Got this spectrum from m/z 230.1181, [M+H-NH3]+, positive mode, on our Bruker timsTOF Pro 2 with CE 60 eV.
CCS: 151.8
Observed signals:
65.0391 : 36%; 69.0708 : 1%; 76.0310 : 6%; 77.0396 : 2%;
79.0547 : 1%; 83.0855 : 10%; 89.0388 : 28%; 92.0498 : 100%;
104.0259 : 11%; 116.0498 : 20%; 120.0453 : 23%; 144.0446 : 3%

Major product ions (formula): 120.0453 C7H6NO+, 116.0498 C8H6N+, 92.0498 C6H6N+, 89.0388 C7H5+, 65.0391 C5H5+
Which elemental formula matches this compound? C14H18N2O2
Propose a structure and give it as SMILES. NC(=O)c1ccccc1NC(=O)CC1CCCC1
